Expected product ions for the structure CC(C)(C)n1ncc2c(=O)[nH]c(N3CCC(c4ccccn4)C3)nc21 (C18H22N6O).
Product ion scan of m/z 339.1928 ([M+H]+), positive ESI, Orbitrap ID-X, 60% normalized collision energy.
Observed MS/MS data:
large: 132.0804 | medium: 117.0568, 120.0803, 130.0647, 135.0297, 164.0564 | small: 110.0348, 149.1074
